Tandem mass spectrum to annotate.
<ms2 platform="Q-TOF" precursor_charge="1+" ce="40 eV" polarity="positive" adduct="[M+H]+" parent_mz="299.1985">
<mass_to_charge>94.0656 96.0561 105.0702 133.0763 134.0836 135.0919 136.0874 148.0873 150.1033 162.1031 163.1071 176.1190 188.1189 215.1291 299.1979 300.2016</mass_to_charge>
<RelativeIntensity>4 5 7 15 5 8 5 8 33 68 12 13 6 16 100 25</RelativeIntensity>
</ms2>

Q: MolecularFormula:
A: C16H22N6
Q: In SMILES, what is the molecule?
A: Cc1cc(N2CCC(c3cc(N)[nH]n3)CC2)nc(C2CC2)n1
Q: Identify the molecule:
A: 3-[1-(2-cyclopropyl-6-methylpyrimidin-4-yl)piperidin-4-yl]-1H-pyrazol-5-amine
